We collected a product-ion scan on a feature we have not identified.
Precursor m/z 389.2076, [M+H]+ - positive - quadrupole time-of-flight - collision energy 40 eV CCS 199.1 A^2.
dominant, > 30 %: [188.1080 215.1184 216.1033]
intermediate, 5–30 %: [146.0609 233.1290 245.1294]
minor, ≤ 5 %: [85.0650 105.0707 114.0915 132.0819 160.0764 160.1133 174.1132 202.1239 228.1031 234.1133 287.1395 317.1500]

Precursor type [M+H]+; M(neutral) = 389.2076 - 1.0073 = 388.2003 Da.
Candidates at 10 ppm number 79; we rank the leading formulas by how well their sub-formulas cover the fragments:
C21H28N2O5 +1.3 ppm, 100%
C19H25FN6O2 -5.1 ppm, 100%
C14H26ClFN10 -2.9 ppm, 97%
C14H31ClF2N6S +4.1 ppm, 97%
Rather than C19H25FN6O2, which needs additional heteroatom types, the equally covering C21H28N2O5 is selected (+1.3 ppm, RDBE 9).
Formulas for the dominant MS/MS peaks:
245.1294 C14H17N2O2+, loss of C7H12O3
234.1133 C13H16NO3+, loss of C8H13NO2
233.1290 C13H17N2O2+, loss of C8H12O3
216.1033 C13H14NO2+, loss of C8H15NO3
215.1184 C13H15N2O+, loss of C8H14O4
188.1080 C12H14NO+, loss of C9H15NO4
146.0609 C9H8NO+, loss of C12H21NO4
The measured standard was 3-{1-[1-(3,4-dimethylphenyl)-2-oxopyrrolidin-3-yl]-N-(oxan-4-yl)formamido}propanoic acid (C21H28N2O5), SMILES Cc1ccc(N2CCC(C(=O)N(CCC(=O)O)C3CCOCC3)C2=O)cc1C.
